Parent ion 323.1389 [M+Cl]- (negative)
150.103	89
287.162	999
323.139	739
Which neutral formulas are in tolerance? C14H28N2S2 (+0.4 ppm), C14H20N6O (-1.3 ppm), C16H23F3O (-2.1 ppm), C13H24N2O5 (+3.4 ppm); 6 CHNOPSFCl formulas within 5 ppm. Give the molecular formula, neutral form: C14H20N6O. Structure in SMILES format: Cn1cc(CNC(=O)Nc2cnc(C(C)(C)C)nc2)cn1. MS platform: Orbitrap ID-X. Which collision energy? NCE 15.
